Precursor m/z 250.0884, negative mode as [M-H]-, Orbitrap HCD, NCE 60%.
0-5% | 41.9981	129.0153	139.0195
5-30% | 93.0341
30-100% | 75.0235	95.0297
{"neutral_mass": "251.0958", "formula": "C13H14FNO3", "groups": "carboxylic acid; amide; benzene ring; piperidine; aryl fluoride", "smiles": "O=C(O)C1CCCN(C(=O)c2ccccc2F)C1"}
